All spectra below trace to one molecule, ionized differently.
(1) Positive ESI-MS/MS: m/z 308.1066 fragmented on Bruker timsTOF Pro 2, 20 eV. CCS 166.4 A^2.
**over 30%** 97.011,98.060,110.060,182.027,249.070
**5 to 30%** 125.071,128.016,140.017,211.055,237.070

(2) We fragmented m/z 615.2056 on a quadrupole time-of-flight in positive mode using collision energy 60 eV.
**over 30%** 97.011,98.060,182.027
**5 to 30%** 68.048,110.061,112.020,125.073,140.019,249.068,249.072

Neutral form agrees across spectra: 307.0993 from 308.1066 as [M+H]+, 307.0992 from 615.2056 as [2M+H]+.
Formula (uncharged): C14H17N3O3S. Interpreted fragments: from the [M+H]+ precursor, 249.070 C12H13N2O2S+; 182.027 C8H8NO2S+; 110.060 C6H8NO+; 98.060 C5H8NO+; 97.011 C5H5S+. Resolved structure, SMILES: CC(=O)NCc1ccc(C(=O)NCc2c(C)noc2C)s1. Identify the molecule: N-[(3,5-dimethyl-1,2-oxazol-4-yl)methyl]-5-(acetamidomethyl)thiophene-2-carboxamide.
